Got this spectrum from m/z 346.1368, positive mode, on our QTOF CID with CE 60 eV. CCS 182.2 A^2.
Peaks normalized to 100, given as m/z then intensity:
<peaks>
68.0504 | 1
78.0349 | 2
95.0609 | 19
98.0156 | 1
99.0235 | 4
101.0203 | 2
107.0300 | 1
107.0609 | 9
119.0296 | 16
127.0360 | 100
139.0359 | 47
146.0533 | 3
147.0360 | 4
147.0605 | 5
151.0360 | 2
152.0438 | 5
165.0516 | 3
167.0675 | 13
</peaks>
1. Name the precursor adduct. [M+H]+
2. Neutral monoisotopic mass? 345.1289
3. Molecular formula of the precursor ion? C18H18F2N3O2+
4. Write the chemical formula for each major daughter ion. 167.0675 C10H9F2+; 147.0605 C10H8F+; 139.0359 C8H5F2+; 127.0360 C7H5F2+; 119.0296 C8H4F+; 107.0609 C6H7N2+; 95.0609 C5H7N2+
5. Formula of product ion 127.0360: C7H5F2+
6. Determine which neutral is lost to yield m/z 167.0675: C8H9N3O2
7. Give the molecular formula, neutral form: C18H17F2N3O2
8. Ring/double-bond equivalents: 11
9. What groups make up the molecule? amide, benzene ring, pyridine, aryl fluoride
10. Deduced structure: O=C(CNC(=O)C1(c2ccc(F)cc2F)CCC1)Nc1cccnc1
